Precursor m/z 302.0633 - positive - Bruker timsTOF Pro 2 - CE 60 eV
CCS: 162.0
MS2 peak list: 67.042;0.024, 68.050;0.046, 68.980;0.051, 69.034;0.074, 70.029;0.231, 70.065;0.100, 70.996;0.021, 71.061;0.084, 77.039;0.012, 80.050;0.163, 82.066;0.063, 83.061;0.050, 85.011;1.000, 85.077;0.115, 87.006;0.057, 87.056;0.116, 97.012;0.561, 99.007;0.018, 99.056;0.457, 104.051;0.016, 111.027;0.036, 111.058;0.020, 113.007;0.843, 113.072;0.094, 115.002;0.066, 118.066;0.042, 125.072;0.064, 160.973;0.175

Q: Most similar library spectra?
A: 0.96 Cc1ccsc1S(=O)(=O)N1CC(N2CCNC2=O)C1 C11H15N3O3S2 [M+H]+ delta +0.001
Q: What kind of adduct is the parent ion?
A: [M+H]+
Q: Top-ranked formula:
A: C11H15N3O3S2
Q: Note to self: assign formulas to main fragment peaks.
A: 160.973 C5H5O2S2+, 99.056 C4H7N2O+, 97.012 C5H5S+, 85.011 C4H5S+, 70.029 C3H4NO+
Q: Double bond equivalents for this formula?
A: 6
Q: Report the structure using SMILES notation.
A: Cc1ccc(S(=O)(=O)N2CC(N3CCNC3=O)C2)s1
Q: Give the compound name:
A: 1-{1-[(5-methylthiophen-2-yl)sulfonyl]azetidin-3-yl}imidazolidin-2-one
